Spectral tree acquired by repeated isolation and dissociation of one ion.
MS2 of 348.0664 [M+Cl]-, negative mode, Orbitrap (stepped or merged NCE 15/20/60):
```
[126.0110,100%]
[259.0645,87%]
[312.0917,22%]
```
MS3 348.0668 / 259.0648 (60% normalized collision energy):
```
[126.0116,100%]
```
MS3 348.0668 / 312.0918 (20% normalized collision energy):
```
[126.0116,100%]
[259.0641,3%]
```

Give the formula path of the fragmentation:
C17H16Cl2N3O-, minus C3H4ClN gives C14H12ClN2O-
C17H16Cl2N3O-, minus ClH gives C17H15ClN3O-
Chemical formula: C17H16ClN3O. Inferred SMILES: N#CCCN(Cc1ccccc1)C(=O)Nc1ccc(Cl)cc1.
